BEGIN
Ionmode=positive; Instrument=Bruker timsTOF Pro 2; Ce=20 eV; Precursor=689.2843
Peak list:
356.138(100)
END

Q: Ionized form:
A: [2M+Na]+
Q: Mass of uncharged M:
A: 333.1477
Q: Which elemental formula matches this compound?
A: C20H19N3O2
Q: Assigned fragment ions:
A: 356.138 C20H19N3NaO2+
